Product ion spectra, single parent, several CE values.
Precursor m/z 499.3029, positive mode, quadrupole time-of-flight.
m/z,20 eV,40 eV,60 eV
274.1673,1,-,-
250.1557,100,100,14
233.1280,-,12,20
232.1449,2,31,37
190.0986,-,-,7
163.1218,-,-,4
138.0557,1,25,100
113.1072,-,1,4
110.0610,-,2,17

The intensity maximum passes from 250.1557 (C13H20N3O2+) at low energy to 138.0557 (C7H8NO2+) at high energy.
adduct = [2M+H]+
formula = C13H19N3O2
smiles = Cc1cc(CCC(=O)N2CC3CCC3(N)C2)no1
